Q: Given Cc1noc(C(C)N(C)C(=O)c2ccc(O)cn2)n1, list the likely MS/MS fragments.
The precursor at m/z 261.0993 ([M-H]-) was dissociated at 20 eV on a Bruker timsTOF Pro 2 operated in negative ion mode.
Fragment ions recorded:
{"msms": [[94.030, 55], [120.045, 45], [121.018, 21], [136.041, 79], [138.019, 31], [151.051, 117], [162.044, 171], [177.067, 1000], [261.100, 346]]}
CCS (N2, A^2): 165.6
